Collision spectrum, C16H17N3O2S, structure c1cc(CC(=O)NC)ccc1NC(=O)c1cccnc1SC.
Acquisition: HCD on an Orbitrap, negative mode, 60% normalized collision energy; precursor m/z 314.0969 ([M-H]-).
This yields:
Dominant (>30%):
132.0447 [C8H6NO-], 124.0219 [C6H6NS-], 123.0142 [C6H5NS-], 150.0010 [C7H4NOS-]
Intermediate (5-30%):
163.0868 [C9H11N2O-], 122.0605 [C7H8NO-], 60.9747, 106.0655 [C7H8N-]
